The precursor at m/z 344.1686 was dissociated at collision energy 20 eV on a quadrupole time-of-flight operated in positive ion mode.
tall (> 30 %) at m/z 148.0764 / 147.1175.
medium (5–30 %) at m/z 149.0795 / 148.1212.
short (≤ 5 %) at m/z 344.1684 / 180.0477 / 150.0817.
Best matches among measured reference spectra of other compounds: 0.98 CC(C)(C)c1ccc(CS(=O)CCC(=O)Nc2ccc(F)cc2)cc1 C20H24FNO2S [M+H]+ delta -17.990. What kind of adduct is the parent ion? [M+H]+. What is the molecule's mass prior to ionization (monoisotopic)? 343.1606. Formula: C20H25NO2S. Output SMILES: CC(C)(C)c1ccc(CS(=O)CCC(=O)Nc2ccccc2)cc1. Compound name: 3-[(4-tert-butylphenyl)methanesulfinyl]-N-phenylpropanamide.
